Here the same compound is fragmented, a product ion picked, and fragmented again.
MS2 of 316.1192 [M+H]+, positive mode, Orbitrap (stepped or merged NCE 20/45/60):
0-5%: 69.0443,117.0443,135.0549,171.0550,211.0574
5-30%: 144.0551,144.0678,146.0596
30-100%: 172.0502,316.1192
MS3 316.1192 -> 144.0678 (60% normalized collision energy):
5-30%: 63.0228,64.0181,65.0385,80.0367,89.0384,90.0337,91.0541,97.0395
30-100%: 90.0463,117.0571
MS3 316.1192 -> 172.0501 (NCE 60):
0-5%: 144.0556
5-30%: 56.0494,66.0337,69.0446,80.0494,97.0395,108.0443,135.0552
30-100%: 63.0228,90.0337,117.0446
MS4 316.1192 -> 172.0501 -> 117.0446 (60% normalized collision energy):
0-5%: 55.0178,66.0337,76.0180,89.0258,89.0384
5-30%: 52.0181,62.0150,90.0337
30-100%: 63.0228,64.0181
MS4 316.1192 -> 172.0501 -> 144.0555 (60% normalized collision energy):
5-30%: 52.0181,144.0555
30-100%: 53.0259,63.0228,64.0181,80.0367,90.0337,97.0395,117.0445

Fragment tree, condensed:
C18H14N5O+ -(C9H6N3O)-> C9H8N2+
C18H14N5O+ -(C9H8N2)-> C9H6N3O+ -(C2HNO)-> C7H5N2+
C18H14N5O+ -(C9H8N2)-> C9H6N3O+ -(CO)-> C8H6N3+
Formula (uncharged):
C18H13N5O
2D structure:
O=C(Nc1cccc2ncccc12)c1ccc(-n2cccn2)nc1
